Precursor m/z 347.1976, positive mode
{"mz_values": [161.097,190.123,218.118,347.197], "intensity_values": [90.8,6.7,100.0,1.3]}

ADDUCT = [M+H]+
NEUTRAL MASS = 346.1893
FORMULA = C19H26N2O4
FRAGMENTS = 218.118 C13H16NO2+, 190.123 C12H16NO+, 161.097 C11H13O+
SMILES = CC(C)(C)c1ccc(C(=O)NCC(=O)NC2C(=O)OCC2(C)C)cc1
NAME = 2-[(4-tert-butylphenyl)formamido]-N-(4,4-dimethyl-2-oxooxolan-3-yl)acetamide
INSTRUMENT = Bruker timsTOF Pro 2
COLLISION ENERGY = 20 eV
CCS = 196.3
